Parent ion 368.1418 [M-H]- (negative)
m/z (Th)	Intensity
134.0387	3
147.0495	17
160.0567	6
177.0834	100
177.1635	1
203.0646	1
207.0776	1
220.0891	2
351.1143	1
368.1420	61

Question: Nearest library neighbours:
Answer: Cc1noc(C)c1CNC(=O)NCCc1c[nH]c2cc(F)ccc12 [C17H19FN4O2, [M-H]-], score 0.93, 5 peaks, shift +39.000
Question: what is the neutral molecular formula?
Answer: C20H20FN3O3
Question: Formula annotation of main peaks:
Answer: 177.0834 C10H10FN2-; 160.0567 C10H7FN-; 147.0495 C9H6FN-
Question: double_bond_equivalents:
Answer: 12
Question: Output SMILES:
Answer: CC(NC(=O)NCCc1c[nH]c2ccc(F)cc12)c1ccc2c(c1)OCO2
Question: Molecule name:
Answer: 1-[1-(1,3-dioxaindan-5-yl)ethyl]-3-[2-(5-fluoro-1H-indol-3-yl)ethyl]urea
Question: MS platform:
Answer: Bruker timsTOF Pro 2
Question: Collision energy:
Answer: 20/40/60 eV combined
Question: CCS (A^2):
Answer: 182.0
